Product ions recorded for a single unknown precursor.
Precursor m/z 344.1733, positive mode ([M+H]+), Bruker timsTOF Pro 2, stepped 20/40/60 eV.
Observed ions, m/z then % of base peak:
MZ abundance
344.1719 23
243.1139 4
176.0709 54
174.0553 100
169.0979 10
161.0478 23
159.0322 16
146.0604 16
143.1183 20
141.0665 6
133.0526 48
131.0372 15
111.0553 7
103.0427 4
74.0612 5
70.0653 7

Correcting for [M+H]+, the parent compound comes out at 344.1733 - 1.0073 = 343.1660 Da.
Only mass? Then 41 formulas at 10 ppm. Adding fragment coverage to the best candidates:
C17H21N5O3 +4.6 ppm, 100%
C12H22ClN9O +7.1 ppm, 100%
C11H22N9O2P +7.6 ppm, 100%
Parsimony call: C17H21N5O3 (+4.6 ppm, RDBE 10) beats C12H22ClN9O, which covers the fragments equally but needs more heteroatom kinds.
Fragment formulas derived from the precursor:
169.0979 C8H13N2O2+, loss of C9H9N3O
161.0478 C7H5N4O+, loss of C10H17NO2
159.0322 C7H3N4O+, loss of C10H19NO2
143.1183 C7H15N2O+, loss of C10H7N3O2
133.0526 C6H5N4+, loss of C11H17NO3
131.0372 C6H3N4+, loss of C11H19NO3
111.0553 C5H7N2O+, loss of C12H15N3O2
Fragments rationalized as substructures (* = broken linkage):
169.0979 *C(=O)N1CCC2(CNCCO2)C1
143.1183 *N1CCC2(CNCCO2)C1
Hence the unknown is N1(C(=O)c2cn(-c3ccc(OC)cc3)nn2)CCC2(CNCCO2)C1, corresponding to C17H21N5O3.
